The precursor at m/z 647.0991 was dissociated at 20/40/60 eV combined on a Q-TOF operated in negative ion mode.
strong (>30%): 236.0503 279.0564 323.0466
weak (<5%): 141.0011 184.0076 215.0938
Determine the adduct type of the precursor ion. [2M-H]-. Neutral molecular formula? C12H12N4O5S. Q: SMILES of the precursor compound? Cn1ncc(NS(=O)(=O)c2ccc(C(N)=O)cc2)c1C(=O)O. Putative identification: 4-(4-carbamoylbenzenesulfonamido)-1-methyl-1H-pyrazole-5-carboxylic acid.
